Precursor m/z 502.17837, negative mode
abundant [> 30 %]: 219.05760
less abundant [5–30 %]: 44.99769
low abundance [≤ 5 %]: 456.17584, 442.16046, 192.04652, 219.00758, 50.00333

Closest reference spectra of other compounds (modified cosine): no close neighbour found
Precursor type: [M+HCOO]-
Mass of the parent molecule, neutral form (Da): 457.1802
Predicted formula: C27H24FN3O3
Label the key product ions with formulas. 219.05760 C11H8FN2O2-
Translate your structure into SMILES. COc1cc(=O)n(-c2ccc(F)cc2)nc1C(=O)NCCC(c1ccccc1)c1ccccc1
Instrument: Orbitrap ID-X
CE: 20% (normalized)
